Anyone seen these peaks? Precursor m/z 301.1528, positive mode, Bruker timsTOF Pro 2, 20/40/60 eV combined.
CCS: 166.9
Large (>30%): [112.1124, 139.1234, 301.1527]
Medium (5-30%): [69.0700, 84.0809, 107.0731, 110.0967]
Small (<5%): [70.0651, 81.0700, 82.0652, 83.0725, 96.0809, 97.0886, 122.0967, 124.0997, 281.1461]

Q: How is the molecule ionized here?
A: [M+H]+
Q: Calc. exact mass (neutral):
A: 300.1449
Q: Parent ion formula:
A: C15H20F3N2O+
Q: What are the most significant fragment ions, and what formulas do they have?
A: 139.1234 C8H15N2+; 112.1124 C7H14N+; 110.0967 C7H12N+; 107.0731 C7H9N+; 84.0809 C5H10N+; 83.0725 C5H9N+; 82.0652 C5H8N+; 69.0700 C5H9+
Q: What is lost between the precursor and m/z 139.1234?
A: C7H5F3O
Q: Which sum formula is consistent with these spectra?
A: C15H19F3N2O
Q: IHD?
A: 6
Q: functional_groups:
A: amide; tertiary amine; benzene ring; piperidine; aryl fluoride
Q: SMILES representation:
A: CC1CN(C)CCC1NC(=O)C(F)(F)c1ccc(F)cc1
